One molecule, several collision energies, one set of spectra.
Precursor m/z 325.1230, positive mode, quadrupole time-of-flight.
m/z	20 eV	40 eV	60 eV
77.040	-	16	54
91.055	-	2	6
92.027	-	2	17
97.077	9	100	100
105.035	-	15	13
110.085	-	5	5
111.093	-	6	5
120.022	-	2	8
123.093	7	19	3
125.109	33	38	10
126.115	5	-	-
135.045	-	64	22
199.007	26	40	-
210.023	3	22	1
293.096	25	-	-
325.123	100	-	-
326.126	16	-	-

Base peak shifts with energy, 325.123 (C15H21N2O4S+) first, then 97.077 (C5H9N2+) at the top of the ramp.
{"adduct": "[M+H]+", "fragments": "293.096 C14H17N2O3S+, 210.023 C9H8NO3S+, 199.007 C8H7O4S+, 135.045 C8H7O2+, 125.109 C7H13N2+, 123.093 C7H11N2+, 105.035 C7H5O+, 97.077 C5H9N2+", "formula": "C15H20N2O4S", "name": "methyl 2-[(4-cyclopropylpiperazin-1-yl)sulfonyl]benzoate", "smiles": "O=S(=O)(c1ccccc1C(=O)OC)N1CCN(C2CC2)CC1"}
